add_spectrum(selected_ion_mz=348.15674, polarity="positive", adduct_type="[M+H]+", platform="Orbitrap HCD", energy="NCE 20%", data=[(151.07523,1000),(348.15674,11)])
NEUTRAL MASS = 347.1481
CANDIDATE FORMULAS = C10H18F5N7O (+0.5 ppm), C15H26FN3OS2 (-1.9 ppm), C17H21N3O5 (+3.9 ppm), C15H23F2N3O2S (+4.5 ppm); 31 CHNOPSFCl formulas within 5 ppm
FORMULA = C17H21N3O5
PRECURSOR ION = C17H22N3O5+
FRAGMENTS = 151.07523 C9H11O2+
SMILES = CCOC(=O)c1cc(C(=O)NCc2cc(OC)cc(OC)c2)nn1C
